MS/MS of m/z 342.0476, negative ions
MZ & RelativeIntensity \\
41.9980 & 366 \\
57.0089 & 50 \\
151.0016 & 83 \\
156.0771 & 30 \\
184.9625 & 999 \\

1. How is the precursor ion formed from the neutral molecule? [M-H]-
2. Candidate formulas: C12H17ClF2NO4P (-0.9 ppm), C7H18Cl2F2N5O2P (+1.6 ppm), C8H15F5N3O2PS (+1.8 ppm), C14H15ClFN3O2S (-2.6 ppm); 51 CHNOPSFCl formulas within 5 ppm
3. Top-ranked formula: C14H15ClFN3O2S
4. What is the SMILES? CCCCNC(=O)NNC(=O)c1sc2cc(F)ccc2c1Cl
5. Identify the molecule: N-butyl-2-[(3-chloro-6-fluoro-1-benzothien-2-yl)carbonyl]hydrazinecarboxamide
6. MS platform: Orbitrap ID-X
7. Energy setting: NCE 60
